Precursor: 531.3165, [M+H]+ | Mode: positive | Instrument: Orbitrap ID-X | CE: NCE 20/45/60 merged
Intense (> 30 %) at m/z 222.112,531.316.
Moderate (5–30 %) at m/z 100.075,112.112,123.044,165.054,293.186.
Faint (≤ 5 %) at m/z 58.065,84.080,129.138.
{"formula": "C28H42N4O6", "smiles": "NCCCN(CCCCNCCCNC(=O)CCc1ccc(O)c(O)c1)C(=O)CCc1ccc(O)c(O)c1", "name": "Kukoamine B"}
